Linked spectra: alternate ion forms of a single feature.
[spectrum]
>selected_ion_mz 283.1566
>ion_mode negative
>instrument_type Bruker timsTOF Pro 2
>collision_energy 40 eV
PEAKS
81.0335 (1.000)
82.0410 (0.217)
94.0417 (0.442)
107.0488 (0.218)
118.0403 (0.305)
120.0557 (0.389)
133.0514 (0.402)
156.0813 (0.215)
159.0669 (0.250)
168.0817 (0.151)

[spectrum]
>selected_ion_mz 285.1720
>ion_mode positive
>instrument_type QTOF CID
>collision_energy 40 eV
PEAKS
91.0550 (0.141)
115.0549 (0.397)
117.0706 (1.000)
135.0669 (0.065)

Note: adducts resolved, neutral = 284.1639 from 283.1566 as [M-H]-, 284.1647 from 285.1720 as [M+H]+.
{"formula": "C16H20N4O", "fragments": "from the [M-H]- precursor, 133.0514 C6H5N4-, 120.0557 C6H6N3-, 118.0403 C6H4N3-, 94.0417 C4H4N3-, 81.0335 C5H5O-", "smiles": "COC1CC(c2ncn[nH]2)N(CC=Cc2ccccc2)C1"}
